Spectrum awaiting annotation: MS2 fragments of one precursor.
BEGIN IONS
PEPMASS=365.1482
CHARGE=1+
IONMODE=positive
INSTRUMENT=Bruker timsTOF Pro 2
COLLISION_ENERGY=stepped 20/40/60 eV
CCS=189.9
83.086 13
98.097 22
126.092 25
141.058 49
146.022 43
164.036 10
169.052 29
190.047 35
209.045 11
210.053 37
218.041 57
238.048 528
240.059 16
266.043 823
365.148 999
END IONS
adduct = [M+H]+
formula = C19H19F3N2O2
smiles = c1(Oc2ccc(C(F)(F)F)cn2)ccc(C(=O)N2CCCCCC2)cc1
